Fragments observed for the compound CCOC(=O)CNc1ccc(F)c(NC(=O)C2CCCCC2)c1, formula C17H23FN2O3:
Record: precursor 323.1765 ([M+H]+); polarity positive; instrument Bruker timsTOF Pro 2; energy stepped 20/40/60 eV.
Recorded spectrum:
83.086 57 C6H11+
111.048 123 C6H6FN+
126.059 44 C6H7FN2+
139.067 386 C7H8FN2+
213.104 81 C10H14FN2O2+
249.141 999 C14H18FN2O+
323.177 76 C17H24FN2O3+
Ion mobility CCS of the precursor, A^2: 187.4
